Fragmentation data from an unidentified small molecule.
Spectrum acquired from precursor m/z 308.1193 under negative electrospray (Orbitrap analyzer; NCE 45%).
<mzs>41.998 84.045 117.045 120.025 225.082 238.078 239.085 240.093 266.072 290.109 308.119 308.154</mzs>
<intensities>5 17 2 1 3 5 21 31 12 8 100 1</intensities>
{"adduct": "[M-H]-", "fragments": "290.109 C18H13FN3-; 240.093 C14H11FN3-; 239.085 C14H10FN3-; 238.078 C14H9FN3-; 84.045 C4H6NO-", "diagnostic_ions": "41.998 = cyanate", "formula": "C18H16FN3O", "class": "Organoheterocyclic compounds > Azoles > Imidazoles", "smiles": "Cc1ccn2c(NC(=O)C3CC3)c(-c3ccc(F)cc3)nc2c1", "name": "N-[2-(4-fluorophenyl)-7-methylimidazo[1,2-a]pyridin-3-yl]cyclopropanecarboxamide"}
